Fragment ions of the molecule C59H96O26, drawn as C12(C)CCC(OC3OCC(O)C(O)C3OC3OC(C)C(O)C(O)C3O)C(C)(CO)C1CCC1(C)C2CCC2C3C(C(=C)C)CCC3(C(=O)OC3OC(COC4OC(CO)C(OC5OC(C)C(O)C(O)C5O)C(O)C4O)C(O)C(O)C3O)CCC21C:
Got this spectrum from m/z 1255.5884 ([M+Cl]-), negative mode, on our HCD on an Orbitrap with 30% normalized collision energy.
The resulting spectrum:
- big peaks (above 30% of base peak): 469.1545, 749.4457
- mid-size peaks (5-30%): 101.0239, 161.0452, 163.0608, 247.0817, 367.1234, 505.1326
